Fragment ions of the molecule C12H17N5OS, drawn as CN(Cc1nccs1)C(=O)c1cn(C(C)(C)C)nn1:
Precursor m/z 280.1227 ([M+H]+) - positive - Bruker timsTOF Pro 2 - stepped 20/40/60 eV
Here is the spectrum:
strong (>30%): 98.0065 [C4H4NS+] 224.0608 [C8H10N5OS+] 153.0124 [C6H5N2OS+] 125.0174 [C5H5N2S+] 196.0545
medium (5-30%): 111.0559 280.1236 [C12H18N5OS+] 86.0068 [C3H4NS+] 127.0332 [C5H7N2S+] 167.0283 110.0066 [C5H4NS+] 138.0019 [C6H4NOS+]
